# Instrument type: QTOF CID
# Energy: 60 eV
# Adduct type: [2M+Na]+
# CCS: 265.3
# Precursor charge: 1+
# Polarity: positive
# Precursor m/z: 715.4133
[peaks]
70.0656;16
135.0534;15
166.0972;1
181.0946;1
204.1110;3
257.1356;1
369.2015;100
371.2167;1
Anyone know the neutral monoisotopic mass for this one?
346.2117
Top-ranked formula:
C17H26N6O2
Double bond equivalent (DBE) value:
8
Compound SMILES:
CC(C)Cn1cc(NC(=O)N2CCCC2c2noc(C(C)C)n2)cn1
Annotated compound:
N-[1-(2-methylpropyl)-1H-pyrazol-4-yl]-2-[5-(propan-2-yl)-1,2,4-oxadiazol-3-yl]pyrrolidine-1-carboxamide
